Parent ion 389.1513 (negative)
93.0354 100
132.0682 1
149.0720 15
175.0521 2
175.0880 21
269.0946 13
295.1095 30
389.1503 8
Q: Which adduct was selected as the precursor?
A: [M-H]-
Q: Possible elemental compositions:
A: C23H28ClFS (+0.4 ppm), C23H22N2O4 (+1.6 ppm), C10H25Cl2FN10O (+3.0 ppm), C15H24ClF5N4 (-6.1 ppm), C19H26N4OS2 (+9.7 ppm); 122 CHNOPSFCl formulas within 10 ppm
Q: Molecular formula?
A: C23H22N2O4
Q: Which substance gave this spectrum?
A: N-(4-acetamidophenyl)-2-(2-phenoxyethoxy)benzamide
Q: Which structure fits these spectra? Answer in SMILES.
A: c1cccc(OCCOc2ccccc2)c1C(=O)Nc1ccc(NC(C)=O)cc1
Q: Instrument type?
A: Bruker timsTOF Pro 2
Q: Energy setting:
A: 20/40/60 eV combined
Q: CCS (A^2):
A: 199.5
